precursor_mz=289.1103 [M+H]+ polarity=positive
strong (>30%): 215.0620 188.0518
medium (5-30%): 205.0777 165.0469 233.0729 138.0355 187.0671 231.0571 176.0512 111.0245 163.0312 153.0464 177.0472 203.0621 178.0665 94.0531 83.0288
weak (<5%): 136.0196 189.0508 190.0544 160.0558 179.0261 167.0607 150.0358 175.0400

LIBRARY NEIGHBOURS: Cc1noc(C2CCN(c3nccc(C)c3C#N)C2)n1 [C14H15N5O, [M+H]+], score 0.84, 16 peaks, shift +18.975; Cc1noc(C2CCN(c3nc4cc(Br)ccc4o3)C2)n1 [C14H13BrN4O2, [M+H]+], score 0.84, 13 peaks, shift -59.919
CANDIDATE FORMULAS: C14H13FN4O2 (+2.7 ppm), C7H21N4O4PS (+3.2 ppm), C9H11F3N8 (-9.9 ppm); 38 CHNOPSFCl formulas within 10 ppm
FORMULA: C14H13FN4O2
FRAGMENTS: 205.0777 C11H10FN2O+, 188.0518 C11H7FNO+, 165.0469 C8H6FN2O+
NAME: 5-fluoro-2-[3-(3-methyl-1,2,4-oxadiazol-5-yl)pyrrolidin-1-yl]-1,3-benzoxazole
SMILES: Cc1noc(C2CCN(c3nc4cc(F)ccc4o3)C2)n1
INSTRUMENT: Bruker timsTOF Pro 2
COLLISION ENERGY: 40 eV
CCS: 165.7
